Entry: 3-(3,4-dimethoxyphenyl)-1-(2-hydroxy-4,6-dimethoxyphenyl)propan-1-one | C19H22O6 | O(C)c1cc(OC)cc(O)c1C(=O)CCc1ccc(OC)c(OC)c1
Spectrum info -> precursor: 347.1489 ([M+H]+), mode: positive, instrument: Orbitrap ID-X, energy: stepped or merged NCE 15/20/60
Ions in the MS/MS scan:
1) 91.054/0.049 [C7H7+]
2) 107.049/0.146 [C7H7O+]
3) 108.057/0.078 [C7H8O+]
4) 135.044/0.042 [C8H7O2+]
5) 136.052/0.034 [C8H8O2+]
6) 151.075/1.000 [C9H11O2+]
7) 155.070/0.209 [C8H11O3+]
8) 193.086/0.332 [C11H13O3+]
9) 347.149/0.033 [C19H23O6+]
